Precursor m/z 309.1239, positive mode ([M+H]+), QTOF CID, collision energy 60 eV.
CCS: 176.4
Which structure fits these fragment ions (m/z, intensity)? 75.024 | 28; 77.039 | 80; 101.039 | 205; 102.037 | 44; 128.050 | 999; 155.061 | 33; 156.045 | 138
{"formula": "C18H16N2O3", "smiles": "O(C)c1ccc(NC(=O)c2cccc3cccnc23)cc1OC"}
